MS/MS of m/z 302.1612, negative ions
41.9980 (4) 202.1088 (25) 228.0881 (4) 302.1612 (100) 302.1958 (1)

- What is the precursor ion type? [M-H]-
- What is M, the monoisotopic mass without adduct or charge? 303.1695
- Candidate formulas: C10H22ClN9 (-0.6 ppm), C10H21F4N5O (+0.8 ppm), C15H21N5O2 (-3.5 ppm), C13H20F3N5 (+4.6 ppm); 8 CHNOPSFCl formulas within 5 ppm
- Deduce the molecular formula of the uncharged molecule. C15H21N5O2
- Which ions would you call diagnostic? 41.9980 = cyanate
- In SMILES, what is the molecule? CC(C)(C)OC(=O)N1CCN(c2ncnc3cc[nH]c23)CC1
- Instrument: Orbitrap ID-X
- Which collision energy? NCE 20%
